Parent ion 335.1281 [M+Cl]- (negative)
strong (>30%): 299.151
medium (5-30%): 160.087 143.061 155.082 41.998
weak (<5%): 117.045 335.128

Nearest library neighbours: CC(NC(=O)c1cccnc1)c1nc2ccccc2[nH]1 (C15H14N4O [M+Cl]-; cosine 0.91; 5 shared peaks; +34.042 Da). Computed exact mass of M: 300.1586. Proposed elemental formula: C16H20N4O2. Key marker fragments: 41.998 = cyanate. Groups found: amide; lactam; benzene ring; imidazole. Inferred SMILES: CC(NC(=O)C1CCN(C)C(=O)C1)c1nc2ccccc2[nH]1. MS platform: Orbitrap ID-X. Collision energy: stepped or merged NCE 15/20/60.
